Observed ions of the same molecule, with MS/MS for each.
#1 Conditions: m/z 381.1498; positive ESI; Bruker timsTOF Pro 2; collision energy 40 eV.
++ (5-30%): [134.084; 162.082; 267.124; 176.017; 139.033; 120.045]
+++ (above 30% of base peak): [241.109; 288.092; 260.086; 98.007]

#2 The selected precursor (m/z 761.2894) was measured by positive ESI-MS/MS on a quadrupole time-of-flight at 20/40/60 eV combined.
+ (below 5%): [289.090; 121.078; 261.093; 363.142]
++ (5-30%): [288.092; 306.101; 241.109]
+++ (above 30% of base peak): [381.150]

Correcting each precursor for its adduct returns 380.1425 from 381.1498 as [M+H]+; 380.1411 from 761.2894 as [2M+H]+.
Elemental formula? C19H20N6OS. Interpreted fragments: from the [M+H]+ precursor, 288.092 C13H14N5OS+, 267.124 C15H15N4O+, 241.109 C13H13N4O+, 134.084 C8H10N2+, 98.007 C4H4NS+. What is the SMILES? O=C(Nc1ccccc1)c1ccc(N2CCN(Cc3cscn3)CC2)nn1. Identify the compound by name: N-phenyl-6-{4-[(1,3-thiazol-4-yl)methyl]piperazin-1-yl}pyridazine-3-carboxamide.
